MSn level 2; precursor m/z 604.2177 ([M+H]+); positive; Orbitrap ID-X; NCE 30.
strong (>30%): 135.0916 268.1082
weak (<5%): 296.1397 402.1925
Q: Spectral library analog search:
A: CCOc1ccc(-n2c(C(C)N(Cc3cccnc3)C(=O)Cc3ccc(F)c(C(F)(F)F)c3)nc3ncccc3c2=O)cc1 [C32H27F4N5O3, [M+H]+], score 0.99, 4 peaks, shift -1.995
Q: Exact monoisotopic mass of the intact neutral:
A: 603.2093
Q: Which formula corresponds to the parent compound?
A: C32H28F3N5O4
Q: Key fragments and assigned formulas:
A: 402.1925 C23H24N5O2+, 268.1082 C15H14N3O2+, 135.0916 C8H11N2+
Q: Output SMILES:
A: CCOc1ccc(-n2c(C(C)N(Cc3cccnc3)C(=O)Cc3ccc(OC(F)(F)F)cc3)nc3ncccc3c2=O)cc1
